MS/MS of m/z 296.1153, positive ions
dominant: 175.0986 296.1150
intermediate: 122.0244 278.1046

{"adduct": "[M+H]+", "candidate_formulas": "C9H18ClF4N3O (+1.9 ppm), C11H21NO6S (-3.2 ppm), C15H13N5O2 (+3.7 ppm), C12H23ClNO3P (-8.1 ppm), C12H19F2NO3S (+9.0 ppm); 30 CHNOPSFCl formulas within 10 ppm", "formula": "C15H13N5O2", "precursor_ion": "C15H14N5O2+", "fragments": "278.1046 C15H12N5O+; 175.0986 C9H11N4+; 122.0244 C6H4NO2+", "smiles": "c1cnc(O)c(C(=O)Nc2cccc(-c3n[nH]c(C)n3)c2)c1", "instrument": "Bruker timsTOF Pro 2", "collision_energy": "20 eV", "ccs": "173.0"}
